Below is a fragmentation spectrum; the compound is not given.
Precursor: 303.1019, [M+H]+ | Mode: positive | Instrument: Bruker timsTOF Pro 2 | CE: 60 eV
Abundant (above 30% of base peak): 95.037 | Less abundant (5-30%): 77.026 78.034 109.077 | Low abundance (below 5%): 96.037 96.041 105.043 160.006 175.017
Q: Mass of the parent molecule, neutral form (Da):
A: 302.0936
Q: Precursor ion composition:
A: C12H19N2O5S+
Q: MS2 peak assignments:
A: 95.037 C5H5NO+; 78.034 C5H4N+; 77.026 C5H3N+
Q: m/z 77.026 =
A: C5H3N+
Q: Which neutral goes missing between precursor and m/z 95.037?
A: C7H14NO4S
Q: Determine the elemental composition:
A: C12H18N2O5S
Q: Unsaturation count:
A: 5
Q: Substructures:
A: carboxylic acid, sulfonamide, pyridine
Q: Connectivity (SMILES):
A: CCOc1ccc(S(=O)(=O)NC(C(=O)O)C(C)C)cn1
